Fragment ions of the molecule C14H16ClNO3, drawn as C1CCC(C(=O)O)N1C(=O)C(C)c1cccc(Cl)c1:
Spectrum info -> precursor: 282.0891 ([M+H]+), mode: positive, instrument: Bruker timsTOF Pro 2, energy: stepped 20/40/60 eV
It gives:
- +++ (30-100%): 139.031 [C8H8Cl+], 116.071 [C5H10NO2+], 103.055 [C8H7+], 77.039 [C6H5+], 70.065 [C4H8N+]
- ++ (5-30%): 282.090 [C14H17ClNO3+], 236.084 [C13H15ClNO+], 102.046 [C8H6+]
